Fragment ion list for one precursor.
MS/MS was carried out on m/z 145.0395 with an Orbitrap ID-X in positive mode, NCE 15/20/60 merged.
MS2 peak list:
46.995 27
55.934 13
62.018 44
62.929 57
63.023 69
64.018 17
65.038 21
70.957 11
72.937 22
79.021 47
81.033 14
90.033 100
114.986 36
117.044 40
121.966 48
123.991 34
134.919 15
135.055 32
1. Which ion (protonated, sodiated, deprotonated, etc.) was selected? [M+H-H2O]+
2. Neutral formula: C8H6N2O2
3. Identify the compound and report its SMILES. O=C(O)c1cn2ccccc2n1
